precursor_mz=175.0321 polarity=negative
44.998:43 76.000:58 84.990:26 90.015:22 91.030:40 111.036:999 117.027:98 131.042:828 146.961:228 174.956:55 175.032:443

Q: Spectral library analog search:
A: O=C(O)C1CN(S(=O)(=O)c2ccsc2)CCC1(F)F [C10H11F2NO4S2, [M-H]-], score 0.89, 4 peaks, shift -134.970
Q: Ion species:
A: [M-H]-
Q: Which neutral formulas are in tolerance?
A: C11H9Cl (+0.6 ppm), C6H6F2N2O2 (-2.0 ppm), C9H5FN2O (+4.5 ppm), C7H10FO2P (-4.9 ppm)
Q: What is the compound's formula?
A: C6H6F2N2O2
Q: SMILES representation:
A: O=C(O)Cn1ccc(C(F)F)n1
Q: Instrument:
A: Orbitrap ID-X
Q: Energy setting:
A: NCE 15%
